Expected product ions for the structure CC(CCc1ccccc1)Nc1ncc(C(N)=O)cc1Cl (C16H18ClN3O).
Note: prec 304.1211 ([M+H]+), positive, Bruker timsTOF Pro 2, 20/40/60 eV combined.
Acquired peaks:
pico 91.0547 intens. 100 / pico 172.0280 intens. 55 / pico 304.1222 intens. 47 / pico 127.0064 intens. 14 / pico 155.0013 intens. 13 / pico 129.0218 intens. 6 / pico 93.0452 intens. 3 / pico 111.9952 intens. 3 / pico 65.0388 intens. 3 / pico 99.9952 intens. 3
Ion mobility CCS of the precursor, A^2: 169.1
